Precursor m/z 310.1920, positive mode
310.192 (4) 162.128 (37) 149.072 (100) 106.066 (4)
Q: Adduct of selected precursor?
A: [M+H]+
Q: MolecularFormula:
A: C19H23N3O
Q: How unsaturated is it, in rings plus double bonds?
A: 10
Q: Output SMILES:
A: N1(C(=O)NCc2ncccc2C)CCC(Cc2ccccc2)C1
Q: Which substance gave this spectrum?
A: 3-benzyl-N-[(3-methylpyridin-2-yl)methyl]pyrrolidine-1-carboxamide
Q: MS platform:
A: Bruker timsTOF Pro 2
Q: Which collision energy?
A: 20 eV
Q: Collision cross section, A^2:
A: 179.6
